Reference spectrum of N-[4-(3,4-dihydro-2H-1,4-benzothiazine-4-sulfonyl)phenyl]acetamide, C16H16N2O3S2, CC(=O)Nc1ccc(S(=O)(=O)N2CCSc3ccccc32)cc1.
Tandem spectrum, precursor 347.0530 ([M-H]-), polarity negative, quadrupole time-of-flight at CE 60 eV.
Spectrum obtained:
90.0346	0.02 [C6H4N-]
91.0429	0.27 [C6H5N-]
92.0510	0.03 [C6H6N-]
106.0293	0.03
118.0303	0.93 [C7H4NO-]
133.0535	1.00 [C8H7NO-]
134.0250	0.36
149.0481	0.02
CCS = 178.3
